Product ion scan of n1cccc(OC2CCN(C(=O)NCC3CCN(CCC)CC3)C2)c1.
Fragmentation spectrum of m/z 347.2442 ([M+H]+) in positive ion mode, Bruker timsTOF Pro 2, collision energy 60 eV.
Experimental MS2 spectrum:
Big peaks (>30%)	183.150 / 120.045 / 98.097 / 140.145 / 141.103
Mid-size peaks (5-30%)	96.045 / 133.053 / 92.050 / 163.051 / 78.034 / 86.097 / 96.081 / 81.070 / 138.129 / 79.055 / 148.076
CCS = 177.5
